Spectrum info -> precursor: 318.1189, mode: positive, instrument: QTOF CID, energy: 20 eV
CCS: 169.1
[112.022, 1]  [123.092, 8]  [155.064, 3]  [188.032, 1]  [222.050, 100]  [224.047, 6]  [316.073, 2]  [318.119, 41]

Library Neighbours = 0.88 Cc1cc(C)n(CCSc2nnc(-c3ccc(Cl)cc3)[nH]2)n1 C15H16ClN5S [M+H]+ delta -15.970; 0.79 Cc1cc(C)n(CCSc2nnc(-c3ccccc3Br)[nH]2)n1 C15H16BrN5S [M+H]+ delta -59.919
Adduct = [M+H]+
Formula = C15H16FN5S
Precursor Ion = C15H17FN5S+
Fragments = 222.050 C10H9FN3S+; 155.064 C7H11N2S+; 123.092 C7H11N2+
Smiles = Cc1cc(C)n(CCSc2nnc(-c3ccccc3F)[nH]2)n1
